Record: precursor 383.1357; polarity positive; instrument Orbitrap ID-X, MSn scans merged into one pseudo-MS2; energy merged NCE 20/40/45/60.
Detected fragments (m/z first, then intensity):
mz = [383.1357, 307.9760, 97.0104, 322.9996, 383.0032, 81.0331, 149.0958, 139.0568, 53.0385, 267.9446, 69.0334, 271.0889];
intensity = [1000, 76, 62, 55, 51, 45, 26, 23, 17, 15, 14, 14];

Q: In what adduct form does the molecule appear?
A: [M+Na]+
Q: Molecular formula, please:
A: C14H24N4O5S
Q: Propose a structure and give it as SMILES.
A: COc1nn(C)cc1C(=O)NCC1(OC)CCN(S(C)(=O)=O)CC1
